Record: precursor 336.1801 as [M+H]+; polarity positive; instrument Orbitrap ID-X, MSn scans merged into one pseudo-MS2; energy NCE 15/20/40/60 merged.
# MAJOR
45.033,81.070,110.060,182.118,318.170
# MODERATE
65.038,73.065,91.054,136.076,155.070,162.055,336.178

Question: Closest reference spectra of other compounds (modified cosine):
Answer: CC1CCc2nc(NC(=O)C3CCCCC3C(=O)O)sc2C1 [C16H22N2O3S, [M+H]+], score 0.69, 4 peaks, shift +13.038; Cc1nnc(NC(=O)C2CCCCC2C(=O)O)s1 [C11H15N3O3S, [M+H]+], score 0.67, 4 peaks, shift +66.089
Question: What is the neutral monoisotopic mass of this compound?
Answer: 335.1733
Question: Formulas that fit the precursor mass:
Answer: C18H25NO5 (-1.3 ppm), C14H21F4N5 (-1.4 ppm), C19H26FNOS (+2.7 ppm), C11H25N7O3S (-3.4 ppm); 13 CHNOPSFCl formulas within 5 ppm
Question: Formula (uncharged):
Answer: C18H25NO5
Question: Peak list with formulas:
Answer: 318.170 C18H24NO4+, 182.118 C10H16NO2+, 110.060 C6H8NO+, 81.070 C6H9+, 45.033 C2H5O+
Question: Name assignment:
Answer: 2-{[3-(2-ethoxyethoxy)anilino]carbonyl}cyclohexanecarboxylic acid
Question: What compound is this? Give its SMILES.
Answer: CCOCCOc1cccc(NC(=O)C2CCCCC2C(=O)O)c1
